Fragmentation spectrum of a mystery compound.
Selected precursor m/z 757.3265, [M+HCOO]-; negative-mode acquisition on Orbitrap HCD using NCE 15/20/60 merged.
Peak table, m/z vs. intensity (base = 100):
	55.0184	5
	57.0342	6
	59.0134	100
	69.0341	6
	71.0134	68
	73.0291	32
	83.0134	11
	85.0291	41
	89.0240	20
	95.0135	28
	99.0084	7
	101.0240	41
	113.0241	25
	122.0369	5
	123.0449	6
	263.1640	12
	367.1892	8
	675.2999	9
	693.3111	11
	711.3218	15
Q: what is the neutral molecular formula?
C35H52O15
Write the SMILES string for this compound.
CC1OC(OC2CCC3(C=O)C(CCC4C3CCC3(C)C(C5=CC(=O)OC5)C(O)CC43O)C2)C(O)C(O)C1OC1OC(CO)C(O)C(O)C1O
